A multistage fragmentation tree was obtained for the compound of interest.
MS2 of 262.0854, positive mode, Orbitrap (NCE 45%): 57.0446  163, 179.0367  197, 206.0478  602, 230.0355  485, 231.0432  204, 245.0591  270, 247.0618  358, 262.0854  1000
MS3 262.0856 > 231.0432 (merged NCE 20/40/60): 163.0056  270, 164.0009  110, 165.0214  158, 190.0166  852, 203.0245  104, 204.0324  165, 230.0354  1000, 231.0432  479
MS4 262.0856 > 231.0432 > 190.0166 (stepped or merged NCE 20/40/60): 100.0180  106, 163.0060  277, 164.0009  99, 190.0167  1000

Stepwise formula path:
C12H13ClN5+ -(CH5N)-> C11H8ClN4+ -(C2H3N)-> C9H5ClN3+
- Ion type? [M+H]+
- Give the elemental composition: C12H12ClN5
- What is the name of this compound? 4-(5-chloro-1-methyl-1H-1,3-benzodiazol-2-yl)-1-methyl-1H-pyrazol-5-amine
- Tentative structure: Cn1ncc(-c2nc3cc(Cl)ccc3n2C)c1N
